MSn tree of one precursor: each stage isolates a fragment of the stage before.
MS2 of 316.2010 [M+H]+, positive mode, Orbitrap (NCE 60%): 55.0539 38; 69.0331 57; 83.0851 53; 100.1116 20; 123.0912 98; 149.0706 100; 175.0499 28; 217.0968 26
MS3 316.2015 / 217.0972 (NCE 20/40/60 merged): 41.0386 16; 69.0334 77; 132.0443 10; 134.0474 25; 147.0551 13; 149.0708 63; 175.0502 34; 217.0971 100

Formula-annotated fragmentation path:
C18H26N3O2+, minus C6H13N gives C12H13N2O2+
1. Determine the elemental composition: C18H25N3O2
2. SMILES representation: Cc1ccc(NC(=O)NC2CCCCC2)cc1NC(=O)C1CC1
